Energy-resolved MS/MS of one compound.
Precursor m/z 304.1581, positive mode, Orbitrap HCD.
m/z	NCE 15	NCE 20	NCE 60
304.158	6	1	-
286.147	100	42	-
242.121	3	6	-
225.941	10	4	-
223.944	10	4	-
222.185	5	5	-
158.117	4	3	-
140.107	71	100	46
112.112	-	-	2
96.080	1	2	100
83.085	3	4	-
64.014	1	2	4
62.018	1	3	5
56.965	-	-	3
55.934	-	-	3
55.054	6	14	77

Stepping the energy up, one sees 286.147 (C14H24NO3S+) lose its lead to 96.080 (C6H10N+).
{"adduct": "[M+H]+", "formula": "C14H25NO4S", "smiles": "O=C(O)CCC1CCCN(S(=O)(=O)CCC2CCC2)C1"}
